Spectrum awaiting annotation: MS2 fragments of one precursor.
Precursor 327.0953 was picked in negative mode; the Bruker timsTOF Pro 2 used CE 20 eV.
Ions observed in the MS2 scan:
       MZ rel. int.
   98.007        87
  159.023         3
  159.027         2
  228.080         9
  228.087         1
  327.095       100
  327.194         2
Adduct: [M-H]-
Formula: C13H20N4O2S2
Smiles: CCn1cc(S(=O)(=O)NC(C)(CC)c2nc(C)cs2)cn1
